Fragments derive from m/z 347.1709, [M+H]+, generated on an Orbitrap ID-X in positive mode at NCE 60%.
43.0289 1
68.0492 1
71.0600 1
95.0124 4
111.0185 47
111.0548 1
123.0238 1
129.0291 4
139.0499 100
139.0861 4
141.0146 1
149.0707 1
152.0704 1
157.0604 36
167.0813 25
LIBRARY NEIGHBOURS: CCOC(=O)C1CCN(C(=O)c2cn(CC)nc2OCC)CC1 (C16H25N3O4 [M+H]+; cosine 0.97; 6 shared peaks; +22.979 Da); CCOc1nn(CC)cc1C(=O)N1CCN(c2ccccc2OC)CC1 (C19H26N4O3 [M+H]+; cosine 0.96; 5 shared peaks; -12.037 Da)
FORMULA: C17H22N4O4
FRAGMENTS: 167.0813 C8H11N2O2+; 139.0861 C7H11N2O+; 139.0499 C6H7N2O2+; 95.0124 C5H3O2+
SMILES: CCOc1nn(CC)cc1C(=O)N1CCN(C(=O)c2ccco2)CC1
